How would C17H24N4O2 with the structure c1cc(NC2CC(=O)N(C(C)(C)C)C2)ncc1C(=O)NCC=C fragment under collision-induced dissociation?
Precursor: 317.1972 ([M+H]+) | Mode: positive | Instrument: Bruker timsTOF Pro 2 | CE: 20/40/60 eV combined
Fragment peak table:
Dominant (>30%): 178.098 [C9H12N3O+] 140.107 [C8H14NO+] 84.045 [C4H6NO+]. Intermediate (5-30%): 317.197 [C17H25N4O2+] 123.056 [C6H7N2O+] 121.040 [C6H5N2O+] 94.053 [C5H6N2+] 93.045 [C5H5N2+].
Collision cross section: 182.8
